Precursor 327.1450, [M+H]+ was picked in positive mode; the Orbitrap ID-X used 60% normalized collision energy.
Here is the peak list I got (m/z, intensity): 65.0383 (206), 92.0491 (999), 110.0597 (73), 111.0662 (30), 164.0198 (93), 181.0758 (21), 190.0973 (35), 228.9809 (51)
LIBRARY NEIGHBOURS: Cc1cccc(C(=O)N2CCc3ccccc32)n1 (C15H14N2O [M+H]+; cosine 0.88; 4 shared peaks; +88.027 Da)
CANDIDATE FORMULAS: C17H18N4O3 (-0.5 ppm), C12H19ClN8O (+2.1 ppm), C12H21F3N4OS (-3.4 ppm); 24 CHNOPSFCl formulas within 5 ppm
FORMULA: C17H18N4O3
FRAGMENTS: 190.0973 C10H12N3O+, 110.0597 C6H8NO+, 92.0491 C6H6N+
SMILES: O=C(NCc1ccnc(N2CCCC2=O)c1)OCc1cccnc1
